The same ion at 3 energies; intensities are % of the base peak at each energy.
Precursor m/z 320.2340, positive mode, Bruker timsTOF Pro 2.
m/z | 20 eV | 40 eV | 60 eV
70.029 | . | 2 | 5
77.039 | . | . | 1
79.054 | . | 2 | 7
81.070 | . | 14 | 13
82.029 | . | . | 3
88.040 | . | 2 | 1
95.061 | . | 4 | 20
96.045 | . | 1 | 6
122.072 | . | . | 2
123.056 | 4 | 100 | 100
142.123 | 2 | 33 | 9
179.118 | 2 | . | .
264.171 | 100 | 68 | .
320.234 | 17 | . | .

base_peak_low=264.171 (C14H22N3O2+); base_peak_high=123.056 (C6H7N2O+)
{"adduct": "[M+H]+", "formula": "C18H29N3O2", "smiles": "Cc1nn(C(C)(C)C)c(C)c1C(=O)N1CCOC2CCCCC21"}
